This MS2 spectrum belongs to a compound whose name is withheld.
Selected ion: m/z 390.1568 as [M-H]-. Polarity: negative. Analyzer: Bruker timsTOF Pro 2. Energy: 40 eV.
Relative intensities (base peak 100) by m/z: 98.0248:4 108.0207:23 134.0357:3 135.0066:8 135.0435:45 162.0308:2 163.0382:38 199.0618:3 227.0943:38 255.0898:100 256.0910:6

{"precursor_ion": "C21H20N5O3-", "formula": "C21H21N5O3", "rdbe": "14", "groups": "amide; lactam; methoxy; benzene ring; pyridine; pyrazole", "smiles": "COc1ccccc1N1CC(C(=O)Nc2cnn(Cc3ccncc3)c2)CC1=O"}
